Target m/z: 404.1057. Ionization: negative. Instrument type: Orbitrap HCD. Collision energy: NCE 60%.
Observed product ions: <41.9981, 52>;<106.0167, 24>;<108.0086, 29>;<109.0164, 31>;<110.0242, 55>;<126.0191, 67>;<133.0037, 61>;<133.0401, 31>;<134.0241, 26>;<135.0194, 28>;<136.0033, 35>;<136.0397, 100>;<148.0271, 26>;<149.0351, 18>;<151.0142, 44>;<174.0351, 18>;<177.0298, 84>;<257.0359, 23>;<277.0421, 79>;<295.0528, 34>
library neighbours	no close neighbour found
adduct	[M-H]-
candidate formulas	C16H21ClF5NO3 (-0.1 ppm), C19H17F2N3O5 (-1.6 ppm), C14H17F6N3O4 (+1.6 ppm), C14H23N5O5S2 (-2.7 ppm), C20H13F2N7O (-4.9 ppm); 87 CHNOPSFCl formulas within 5 ppm
formula	C19H17F2N3O5
smiles	O=C(NCc1ccc(F)cc1F)c1cn2c(c(O)c1=O)C(=O)N1C(C)COC1C2
name	Cabotegravir
